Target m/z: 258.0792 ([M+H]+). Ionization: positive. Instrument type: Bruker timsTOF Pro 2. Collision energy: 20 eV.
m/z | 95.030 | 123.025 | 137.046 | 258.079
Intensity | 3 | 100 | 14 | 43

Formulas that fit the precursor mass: C9H17F2NOS2 (-0.2 ppm), C12H8FN5O (+2.5 ppm), C10H13FN3O2P (-4.0 ppm), C11H12FNO5 (+7.7 ppm), C8H17Cl2N3O2 (+8.3 ppm); 23 CHNOPSFCl formulas within 10 ppm. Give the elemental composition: C12H8FN5O. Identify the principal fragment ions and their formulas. 123.025 C7H4FO+. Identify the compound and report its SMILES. O=C(Nc1ccnc2ncnn12)c1ccc(F)cc1.
